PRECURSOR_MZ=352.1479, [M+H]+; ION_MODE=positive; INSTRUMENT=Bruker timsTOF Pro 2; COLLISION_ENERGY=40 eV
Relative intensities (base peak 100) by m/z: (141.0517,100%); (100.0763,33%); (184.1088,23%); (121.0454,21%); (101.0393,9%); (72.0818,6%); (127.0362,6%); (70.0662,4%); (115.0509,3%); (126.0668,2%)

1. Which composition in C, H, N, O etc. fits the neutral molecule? C17H19F2N3O3
2. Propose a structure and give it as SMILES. Cc1noc(C2CN(C(=O)CCc3cc(F)ccc3F)CC(C)O2)n1
